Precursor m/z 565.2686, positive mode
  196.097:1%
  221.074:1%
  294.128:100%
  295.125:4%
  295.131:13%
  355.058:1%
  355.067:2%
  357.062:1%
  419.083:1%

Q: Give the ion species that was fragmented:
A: [2M+Na]+
Q: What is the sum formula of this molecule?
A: C14H19F2NO2
Q: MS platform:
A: Bruker timsTOF Pro 2
Q: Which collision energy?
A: 20/40/60 eV combined
Q: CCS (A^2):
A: 220.7
